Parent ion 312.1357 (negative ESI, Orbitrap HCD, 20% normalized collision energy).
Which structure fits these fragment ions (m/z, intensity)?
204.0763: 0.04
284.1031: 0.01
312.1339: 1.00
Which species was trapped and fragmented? [M-H]-. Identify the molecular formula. C17H19N3O3. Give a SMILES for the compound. CCOC(=O)c1cnn2ccc(NC(=O)C3CC=CCC3)cc12.
